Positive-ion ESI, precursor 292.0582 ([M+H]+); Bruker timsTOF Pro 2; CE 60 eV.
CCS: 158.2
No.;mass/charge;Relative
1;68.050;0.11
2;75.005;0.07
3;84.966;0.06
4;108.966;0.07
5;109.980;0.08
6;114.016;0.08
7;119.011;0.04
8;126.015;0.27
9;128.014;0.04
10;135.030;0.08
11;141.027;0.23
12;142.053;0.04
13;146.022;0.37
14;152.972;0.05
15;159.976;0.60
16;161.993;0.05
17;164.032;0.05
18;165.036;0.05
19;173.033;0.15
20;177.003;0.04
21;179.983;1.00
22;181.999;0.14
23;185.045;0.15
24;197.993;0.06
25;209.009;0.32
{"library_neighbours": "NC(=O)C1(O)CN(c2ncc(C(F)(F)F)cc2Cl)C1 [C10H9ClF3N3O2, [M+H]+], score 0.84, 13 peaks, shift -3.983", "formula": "C10H9ClF3N5", "smiles": "FC(F)(F)c1cnc(NCCc2c[nH]nn2)c(Cl)c1"}
